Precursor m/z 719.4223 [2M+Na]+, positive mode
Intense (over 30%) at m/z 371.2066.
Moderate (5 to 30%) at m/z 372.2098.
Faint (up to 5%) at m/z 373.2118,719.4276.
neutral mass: 348.2161
formula: C18H28N4O3
rdbe: 7
instrument: Bruker timsTOF Pro 2
collision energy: 20 eV
ccs: 269.5
